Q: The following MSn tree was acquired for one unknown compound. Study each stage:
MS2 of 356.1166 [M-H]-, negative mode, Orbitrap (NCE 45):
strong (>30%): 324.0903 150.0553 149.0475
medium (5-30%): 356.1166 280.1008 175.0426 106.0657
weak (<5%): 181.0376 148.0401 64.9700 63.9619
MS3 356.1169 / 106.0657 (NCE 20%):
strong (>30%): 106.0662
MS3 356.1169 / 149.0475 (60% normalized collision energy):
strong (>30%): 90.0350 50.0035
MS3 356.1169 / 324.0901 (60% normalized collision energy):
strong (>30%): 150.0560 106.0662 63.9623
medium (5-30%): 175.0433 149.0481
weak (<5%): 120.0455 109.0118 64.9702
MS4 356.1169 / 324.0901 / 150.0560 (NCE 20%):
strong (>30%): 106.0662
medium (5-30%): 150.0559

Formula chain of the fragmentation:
C16H22NO6S-, minus C9H14O6S gives C7H8N-
C16H22NO6S-, minus C8H15O4S gives C8H7NO2-
C16H22NO6S-, minus CH4O gives C15H18NO5S-, minus C7H10O3S gives C8H8NO2-
1. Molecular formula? C16H23NO6S
2. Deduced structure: c1(C)cc(C(=O)O)ccc1NS(=O)(=O)CC(OC)C1CCOCC1
